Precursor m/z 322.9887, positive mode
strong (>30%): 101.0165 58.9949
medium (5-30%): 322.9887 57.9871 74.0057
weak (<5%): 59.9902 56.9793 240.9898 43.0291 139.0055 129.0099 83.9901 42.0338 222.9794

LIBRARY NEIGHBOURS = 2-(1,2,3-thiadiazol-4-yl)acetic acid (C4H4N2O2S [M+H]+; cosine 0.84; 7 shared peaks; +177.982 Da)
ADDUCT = [M+H]+
NEUTRAL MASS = 321.9815
FORMULA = C13H7ClN2O4S
GROUPS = amide, benzene ring, thiazole, aryl chloride
SMILES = O=C(Nc1nccs1)c1c(O)c2cc(Cl)ccc2oc1=O
INSTRUMENT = Orbitrap ID-X, MSn scans merged into one pseudo-MS2
COLLISION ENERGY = stepped or merged NCE 20/30/40/60
